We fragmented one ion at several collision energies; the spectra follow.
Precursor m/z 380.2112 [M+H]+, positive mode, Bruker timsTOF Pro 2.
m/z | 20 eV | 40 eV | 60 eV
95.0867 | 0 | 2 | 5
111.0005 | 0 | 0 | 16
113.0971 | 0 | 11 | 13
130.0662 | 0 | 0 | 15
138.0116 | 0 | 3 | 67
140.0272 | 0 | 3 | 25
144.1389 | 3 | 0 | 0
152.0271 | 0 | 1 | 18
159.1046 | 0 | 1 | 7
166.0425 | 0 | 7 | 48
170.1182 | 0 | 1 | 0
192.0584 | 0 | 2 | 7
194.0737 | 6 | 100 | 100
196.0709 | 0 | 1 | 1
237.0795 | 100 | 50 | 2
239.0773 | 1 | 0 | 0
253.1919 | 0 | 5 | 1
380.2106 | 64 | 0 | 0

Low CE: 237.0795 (C12H14ClN2O+) most intense. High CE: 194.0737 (C11H13ClN+) most intense.
FORMULA: C20H30ClN3O2
SMILES: CN(CCC1CCOCC1)C(=O)NC1CCCN(c2ccccc2Cl)C1
NAME: 1-[1-(2-chlorophenyl)piperidin-3-yl]-3-methyl-3-[2-(oxan-4-yl)ethyl]urea
